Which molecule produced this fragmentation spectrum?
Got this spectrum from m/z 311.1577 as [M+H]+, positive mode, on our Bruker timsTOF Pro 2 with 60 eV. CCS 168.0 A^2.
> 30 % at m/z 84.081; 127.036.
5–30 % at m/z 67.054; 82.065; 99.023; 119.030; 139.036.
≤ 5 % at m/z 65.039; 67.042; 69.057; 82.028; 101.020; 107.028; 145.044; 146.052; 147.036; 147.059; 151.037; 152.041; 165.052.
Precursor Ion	C16H21F2N2O2+
Formula	C16H20F2N2O2
Rdbe	7
Groups	alcohol; urea; benzene ring; piperidine; aryl fluoride
Smiles	C1CC1(CNC(=O)N1CCCC(O)C1)c1ccc(F)cc1F
Name	N-{[1-(2,4-difluorophenyl)cyclopropyl]methyl}-3-hydroxypiperidine-1-carboxamide
